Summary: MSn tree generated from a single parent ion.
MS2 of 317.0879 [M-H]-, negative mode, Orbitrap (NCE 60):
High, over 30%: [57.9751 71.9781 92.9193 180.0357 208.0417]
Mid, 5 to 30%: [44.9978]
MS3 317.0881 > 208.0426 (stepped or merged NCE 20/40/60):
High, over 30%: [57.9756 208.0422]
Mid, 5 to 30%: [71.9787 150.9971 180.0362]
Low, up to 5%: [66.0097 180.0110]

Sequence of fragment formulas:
C15H14FN4OS- -(C7H6F)-> C8H8N4OS-
Question: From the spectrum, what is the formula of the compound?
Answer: C15H15FN4OS
Question: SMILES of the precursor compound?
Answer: CCCc1cc(=O)nc2[nH]nc(SCc3ccccc3F)n12
